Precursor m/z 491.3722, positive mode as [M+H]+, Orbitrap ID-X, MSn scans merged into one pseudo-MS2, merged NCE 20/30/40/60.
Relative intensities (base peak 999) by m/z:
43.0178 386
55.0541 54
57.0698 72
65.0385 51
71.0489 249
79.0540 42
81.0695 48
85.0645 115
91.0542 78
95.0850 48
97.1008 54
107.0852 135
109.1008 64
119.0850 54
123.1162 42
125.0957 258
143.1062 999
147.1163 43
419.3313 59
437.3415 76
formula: C30H50O5
name: Cycloastragenol
smiles: CC(C)(O)C1CCC(C)(C2C(O)CC3(C)C4CC(O)C5C(C)(C)C(O)CCC56CC46CCC23C)O1
